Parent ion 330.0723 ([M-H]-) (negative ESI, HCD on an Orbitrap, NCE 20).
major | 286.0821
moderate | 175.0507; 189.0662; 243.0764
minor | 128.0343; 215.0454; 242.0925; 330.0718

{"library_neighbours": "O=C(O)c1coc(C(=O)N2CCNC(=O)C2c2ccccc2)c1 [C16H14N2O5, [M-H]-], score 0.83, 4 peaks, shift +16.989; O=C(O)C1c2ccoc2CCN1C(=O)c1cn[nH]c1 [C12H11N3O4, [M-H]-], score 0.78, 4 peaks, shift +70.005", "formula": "C15H13N3O6", "precursor_ion": "C15H12N3O6-", "fragments": "286.0821 C14H12N3O4-, 243.0764 C13H11N2O3-, 189.0662 C10H9N2O2-, 175.0507 C9H7N2O2-", "neutral_losses": "CO2 (carbon dioxide) to 286.0821", "smiles": "O=C(O)CNc1cccc2c1C(=O)N(C1CCC(=O)NC1=O)C2=O", "name": "Thalidomide-NH-CH2-COOH"}
